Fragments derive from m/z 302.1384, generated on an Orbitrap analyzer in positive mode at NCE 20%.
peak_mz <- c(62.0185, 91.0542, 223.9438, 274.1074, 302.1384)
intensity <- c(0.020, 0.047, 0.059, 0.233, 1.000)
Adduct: [M+H]+
Neutral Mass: 301.1314
Candidate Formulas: C17H19NO4 (-0.9 ppm), C9H21ClFN5O3 (-1.9 ppm), C12H19F4NO3 (+3.4 ppm), C11H25Cl2N3O2 (-4.2 ppm); 18 CHNOPSFCl formulas within 5 ppm
Formula: C17H19NO4
Precursor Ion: C17H20NO4+
Fragments: 274.1074 C15H16NO4+; 91.0542 C7H7+
Groups: amide; benzene ring
Smiles: c1(CCCNC(=O)c2cc(=O)c(OCC)co2)ccccc1
